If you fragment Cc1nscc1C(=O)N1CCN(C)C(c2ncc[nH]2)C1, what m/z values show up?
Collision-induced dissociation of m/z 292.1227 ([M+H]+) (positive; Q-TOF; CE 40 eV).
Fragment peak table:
strong (>30%): 98.085 [C5H10N2+] 126.002 [C5H4NOS+]
medium (5-30%): 69.045 [C3H5N2+] 224.086 [C10H14N3OS+]
weak (<5%): 84.975 97.077 [C5H9N2+]
